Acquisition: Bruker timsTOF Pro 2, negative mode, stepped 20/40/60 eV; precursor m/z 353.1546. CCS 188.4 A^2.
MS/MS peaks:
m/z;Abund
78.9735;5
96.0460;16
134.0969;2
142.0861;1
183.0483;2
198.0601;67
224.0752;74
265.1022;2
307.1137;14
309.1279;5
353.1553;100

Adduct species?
[M-H]-
Which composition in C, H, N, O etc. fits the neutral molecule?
C17H26N2O4S
Resolved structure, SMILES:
CCOC1CC1NC(=O)CCNS(=O)(=O)c1c(C)cc(C)cc1C
